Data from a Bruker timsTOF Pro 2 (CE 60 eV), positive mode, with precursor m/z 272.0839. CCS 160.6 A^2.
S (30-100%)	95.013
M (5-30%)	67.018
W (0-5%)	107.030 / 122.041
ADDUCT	[M+H]+
FORMULA	C14H10FN3O2
FRAGMENTS	95.013 C5H3O2+; 67.018 C4H3O+
SMILES	O=C(Nc1cnn(-c2ccccc2F)c1)c1ccoc1
